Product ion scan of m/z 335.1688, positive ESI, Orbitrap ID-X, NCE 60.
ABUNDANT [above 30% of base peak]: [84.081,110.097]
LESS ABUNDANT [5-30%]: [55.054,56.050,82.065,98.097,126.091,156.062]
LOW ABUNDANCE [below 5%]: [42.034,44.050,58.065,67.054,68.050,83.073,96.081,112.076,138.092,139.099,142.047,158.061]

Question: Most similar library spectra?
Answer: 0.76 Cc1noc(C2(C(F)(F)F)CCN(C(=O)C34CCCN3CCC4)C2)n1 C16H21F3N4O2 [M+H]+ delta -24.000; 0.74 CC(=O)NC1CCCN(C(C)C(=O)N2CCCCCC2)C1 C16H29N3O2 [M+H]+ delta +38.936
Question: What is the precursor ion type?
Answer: [M+H]+
Question: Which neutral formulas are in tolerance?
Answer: C12H26N6OS2 (+1.7 ppm), C17H20F2N4O (+3.0 ppm), C17H23FN4S (-3.7 ppm), C15H26O8 (-3.7 ppm); 19 CHNOPSFCl formulas within 5 ppm
Question: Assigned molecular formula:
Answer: C17H20F2N4O
Question: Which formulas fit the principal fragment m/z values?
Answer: 156.062 C8H8F2N+; 126.091 C7H12NO+; 110.097 C7H12N+; 98.097 C6H12N+; 84.081 C5H10N+; 82.065 C5H8N+; 56.050 C3H6N+; 55.054 C4H7+
Question: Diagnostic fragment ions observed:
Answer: 84.081 = tetrahydropyridinium (piperidine type)
Question: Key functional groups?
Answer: amide, tertiary amine, benzene ring, piperidine, pyrazole, aryl fluoride
Question: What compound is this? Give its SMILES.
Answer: CC(C(=O)Nc1ccc(F)c(F)c1)N1CCCC(n2cccn2)C1
